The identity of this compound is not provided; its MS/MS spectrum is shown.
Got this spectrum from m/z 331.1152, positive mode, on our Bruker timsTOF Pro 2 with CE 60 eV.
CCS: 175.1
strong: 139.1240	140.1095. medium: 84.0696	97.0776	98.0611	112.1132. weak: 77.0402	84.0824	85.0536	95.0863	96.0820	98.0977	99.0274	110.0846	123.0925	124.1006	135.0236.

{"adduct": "[M+H]+", "formula": "C14H22N2O3S2", "smiles": "CCc1ccc(S(=O)(=O)NCCN2CCCCCC2=O)s1", "name": "5-ethyl-N-[2-(2-oxoazepan-1-yl)ethyl]thiophene-2-sulfonamide"}
